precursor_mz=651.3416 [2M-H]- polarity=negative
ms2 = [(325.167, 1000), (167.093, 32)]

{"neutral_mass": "326.1743", "formula": "C18H22N4O2", "fragments": "325.167 C18H21N4O2-; 167.093 C7H11N4O-", "groups": "amide; benzene ring; piperidine", "smiles": "c1(C2CCCN(C(=O)Cc3cccc(C4CC4)c3)C2)nc(=O)[nH][nH]1", "name": "5-{1-[2-(3-cyclopropylphenyl)acetyl]piperidin-3-yl}-2,3-dihydro-1H-1,2,4-triazol-3-one", "instrument": "Bruker timsTOF Pro 2", "collision_energy": "20 eV", "ccs": "254.1"}
